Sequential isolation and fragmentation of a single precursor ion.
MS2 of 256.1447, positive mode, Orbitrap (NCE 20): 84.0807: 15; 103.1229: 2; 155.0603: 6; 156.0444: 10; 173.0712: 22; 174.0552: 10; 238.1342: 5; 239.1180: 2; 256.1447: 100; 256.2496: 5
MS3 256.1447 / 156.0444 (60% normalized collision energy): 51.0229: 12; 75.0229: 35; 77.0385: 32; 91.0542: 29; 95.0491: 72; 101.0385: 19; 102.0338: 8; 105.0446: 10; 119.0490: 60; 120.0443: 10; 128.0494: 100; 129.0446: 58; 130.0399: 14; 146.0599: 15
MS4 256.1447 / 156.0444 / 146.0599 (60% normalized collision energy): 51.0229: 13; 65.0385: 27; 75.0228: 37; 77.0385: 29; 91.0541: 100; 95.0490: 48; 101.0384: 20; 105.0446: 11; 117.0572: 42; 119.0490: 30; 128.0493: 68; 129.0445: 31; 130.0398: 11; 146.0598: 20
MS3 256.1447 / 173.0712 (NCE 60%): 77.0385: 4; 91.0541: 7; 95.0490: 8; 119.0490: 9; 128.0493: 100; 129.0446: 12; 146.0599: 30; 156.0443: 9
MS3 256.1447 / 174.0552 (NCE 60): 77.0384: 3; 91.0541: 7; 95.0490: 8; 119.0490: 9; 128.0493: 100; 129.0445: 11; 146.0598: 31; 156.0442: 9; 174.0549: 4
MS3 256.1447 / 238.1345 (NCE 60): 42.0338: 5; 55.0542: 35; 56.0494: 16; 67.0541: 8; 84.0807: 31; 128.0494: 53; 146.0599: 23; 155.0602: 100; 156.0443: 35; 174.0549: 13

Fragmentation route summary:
C15H18N3O+, minus C5H12N2 gives C10H6NO+
C15H18N3O+, minus C5H9N gives C10H9N2O+
C15H18N3O+, minus H2O gives C15H16N3+
What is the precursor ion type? [M+H]+
Deduce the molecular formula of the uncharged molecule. C15H17N3O
Proposed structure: O=C(NC1CCNCC1)c1cccc2cccnc12
